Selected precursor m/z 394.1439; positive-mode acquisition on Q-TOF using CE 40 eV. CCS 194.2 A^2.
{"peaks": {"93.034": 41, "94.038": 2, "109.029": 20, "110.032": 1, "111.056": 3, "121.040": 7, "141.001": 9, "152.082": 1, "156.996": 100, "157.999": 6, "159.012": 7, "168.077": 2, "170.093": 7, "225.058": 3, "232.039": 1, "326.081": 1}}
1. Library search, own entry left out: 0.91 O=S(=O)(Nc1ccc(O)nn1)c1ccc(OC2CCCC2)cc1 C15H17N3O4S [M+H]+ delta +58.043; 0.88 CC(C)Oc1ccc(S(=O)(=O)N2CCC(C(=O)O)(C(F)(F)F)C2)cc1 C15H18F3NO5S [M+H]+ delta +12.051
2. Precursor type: [M+H]+
3. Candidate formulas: C18H23N3O5S (+2.0 ppm), C15H22ClF2N5O3 (-3.3 ppm), C19H24NO6P (+6.4 ppm), C17H26F2NO3PS (+6.9 ppm), C12H21F2N9S2 (+9.4 ppm); 129 CHNOPSFCl formulas within 10 ppm
4. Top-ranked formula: C18H23N3O5S
5. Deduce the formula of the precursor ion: C18H24N3O5S+
6. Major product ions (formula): 170.093 C7H12N3O2+, 156.996 C6H5O3S+, 141.001 C6H5O2S+, 121.040 C6H5N2O+, 93.034 C6H5O+
7. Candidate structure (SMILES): Cc1nnc(C2CN(S(=O)(=O)c3ccc(OC4CCCC4)cc3)CCO2)o1
8. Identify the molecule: 4-[4-(cyclopentyloxy)benzenesulfonyl]-2-(5-methyl-1,3,4-oxadiazol-2-yl)morpholine
